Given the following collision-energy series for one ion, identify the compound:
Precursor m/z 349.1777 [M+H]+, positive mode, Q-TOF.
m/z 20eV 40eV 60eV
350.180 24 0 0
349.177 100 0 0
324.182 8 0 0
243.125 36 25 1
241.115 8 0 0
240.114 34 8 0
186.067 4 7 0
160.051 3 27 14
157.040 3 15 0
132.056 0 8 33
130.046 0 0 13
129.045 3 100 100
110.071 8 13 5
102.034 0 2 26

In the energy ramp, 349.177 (C19H21N6O+) starts as the base peak and 129.045 (C8H5N2+) ends as it.
fragments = 243.125 C13H15N4O+; 240.114 C14H14N3O+; 157.040 C9H5N2O+; 132.056 C7H6N3+; 129.045 C8H5N2+; 110.071 C5H8N3+
formula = C19H20N6O
smiles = c1(C(=O)N2CCC(N(C)c3cccnn3)CC2)cnc2ccccc2n1
name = N-methyl-N-[1-(quinoxaline-2-carbonyl)piperidin-4-yl]pyridazin-3-amine
